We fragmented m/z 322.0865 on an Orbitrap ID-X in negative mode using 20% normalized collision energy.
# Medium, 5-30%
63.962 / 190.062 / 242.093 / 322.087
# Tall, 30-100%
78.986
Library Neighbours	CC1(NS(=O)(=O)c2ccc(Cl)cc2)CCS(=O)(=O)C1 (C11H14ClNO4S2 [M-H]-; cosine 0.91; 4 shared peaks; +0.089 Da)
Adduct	[M-H]-
Neutral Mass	323.0940
Candidate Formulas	C14H17N3O4S (-0.6 ppm), C22H13NO2 (-2.6 ppm), C20H12F3N (+4.9 ppm); 35 CHNOPSFCl formulas within 5 ppm
Formula	C14H17N3O4S
Fragments	242.093 C13H12N3O2-, 190.062 C9H8N3O2-, 78.986 CH3O2S-, 63.962 O2S-
Smiles	Cc1ccc(-c2cc(C(=O)N3CCC(S(C)(=O)=O)C3)n[nH]2)o1
